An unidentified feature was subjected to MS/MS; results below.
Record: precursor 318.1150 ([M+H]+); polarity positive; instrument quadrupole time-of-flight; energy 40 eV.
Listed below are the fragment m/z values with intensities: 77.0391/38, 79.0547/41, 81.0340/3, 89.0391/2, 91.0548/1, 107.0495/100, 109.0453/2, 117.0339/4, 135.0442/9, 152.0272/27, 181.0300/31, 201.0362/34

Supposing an [M+H]+ ion, M works out to 318.1150 - 1.0073 = 317.1077 Da.
Accurate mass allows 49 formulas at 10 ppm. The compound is C14H17F2NO5 (+0.8 ppm, 6 rings plus double bonds).
MS2 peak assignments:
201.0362 C9H7F2O3+, loss of C5H11NO2
181.0300 C9H6FO3+, loss of C5H12FNO2
107.0495 C7H7O+, loss of C7H11F2NO4
79.0547 C6H7+, loss of C8H11F2NO5
77.0391 C6H5+, loss of C8H13F2NO5; phenyl
We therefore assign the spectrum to CN(Cc1ccc(CO)c2c1OC(F)(F)O2)C1COCC1O, a compound of formula C14H17F2NO5.
